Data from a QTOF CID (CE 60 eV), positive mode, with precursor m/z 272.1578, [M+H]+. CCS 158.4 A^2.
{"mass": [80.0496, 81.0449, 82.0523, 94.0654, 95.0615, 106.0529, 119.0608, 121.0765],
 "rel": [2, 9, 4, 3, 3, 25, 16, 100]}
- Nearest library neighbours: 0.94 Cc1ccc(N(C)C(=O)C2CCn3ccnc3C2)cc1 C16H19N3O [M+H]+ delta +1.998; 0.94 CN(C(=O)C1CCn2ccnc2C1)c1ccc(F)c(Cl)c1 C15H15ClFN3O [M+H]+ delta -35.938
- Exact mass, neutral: 271.1496
- Deduce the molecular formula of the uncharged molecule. C13H19F2N3O
- Give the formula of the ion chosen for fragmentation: C13H20F2N3O+
- Product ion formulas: 121.0765 C7H9N2+, 119.0608 C7H7N2+, 106.0529 C6H6N2+, 82.0523 C4H6N2+, 81.0449 C4H5N2+
- Canonical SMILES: CC(C)N(CC(F)F)C(=O)C1CCn2ccnc2C1
